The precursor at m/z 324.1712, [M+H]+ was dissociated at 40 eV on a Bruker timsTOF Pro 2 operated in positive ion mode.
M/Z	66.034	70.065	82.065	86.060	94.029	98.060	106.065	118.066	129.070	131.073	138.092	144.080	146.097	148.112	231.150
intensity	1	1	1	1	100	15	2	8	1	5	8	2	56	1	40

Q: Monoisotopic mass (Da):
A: 323.1634
Q: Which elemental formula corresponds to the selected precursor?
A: C19H22N3O2+
Q: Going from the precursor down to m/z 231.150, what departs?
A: C5H3NO
Q: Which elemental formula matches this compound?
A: C19H21N3O2
Q: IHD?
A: 11
Q: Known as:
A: 1-{2-[1-(1H-pyrrole-3-carbonyl)-2,3-dihydro-1H-indol-3-yl]ethyl}pyrrolidin-2-one
Q: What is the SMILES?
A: O=C1CCCN1CCC1CN(C(=O)c2cc[nH]c2)c2ccccc21
